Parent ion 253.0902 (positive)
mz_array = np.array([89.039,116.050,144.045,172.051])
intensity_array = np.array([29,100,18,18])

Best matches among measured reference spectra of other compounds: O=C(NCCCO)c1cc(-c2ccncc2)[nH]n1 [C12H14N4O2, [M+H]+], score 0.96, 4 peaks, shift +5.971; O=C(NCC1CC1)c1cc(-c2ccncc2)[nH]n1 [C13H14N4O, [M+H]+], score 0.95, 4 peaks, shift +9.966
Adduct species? [M+H]+
Top-ranked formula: C11H10F2N4O
Which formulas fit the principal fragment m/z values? 172.051 C9H6N3O+
double_bond_equivalents: 8
Resolved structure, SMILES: O=C(NCC(F)F)c1cc(-c2ccncc2)[nH]n1
Instrument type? Bruker timsTOF Pro 2
Which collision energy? 40 eV
CCS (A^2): 159.9
